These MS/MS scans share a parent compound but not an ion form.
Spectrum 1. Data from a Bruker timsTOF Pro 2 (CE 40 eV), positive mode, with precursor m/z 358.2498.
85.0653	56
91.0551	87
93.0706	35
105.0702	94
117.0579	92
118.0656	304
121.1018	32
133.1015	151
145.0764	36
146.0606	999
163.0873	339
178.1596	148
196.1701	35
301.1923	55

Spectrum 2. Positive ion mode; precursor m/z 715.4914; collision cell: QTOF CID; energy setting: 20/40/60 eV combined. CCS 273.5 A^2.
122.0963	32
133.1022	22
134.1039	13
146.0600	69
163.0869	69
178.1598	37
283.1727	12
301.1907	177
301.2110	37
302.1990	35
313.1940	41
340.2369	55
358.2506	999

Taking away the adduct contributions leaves 357.2425 from 358.2498 as [M+H]+; 357.2421 from 715.4914 as [2M+H]+.
Elemental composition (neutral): C21H31N3O2. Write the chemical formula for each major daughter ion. from the [M+H]+ precursor, 178.1596 C12H20N+, 163.0873 C9H11N2O+, 146.0606 C9H8NO+, 133.1015 C10H13+, 118.0656 C8H8N+. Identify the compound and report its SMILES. CCN1CC2(CC(O)C(NC(=O)c3cccnc3C3CC3)C2)C1C(C)C.
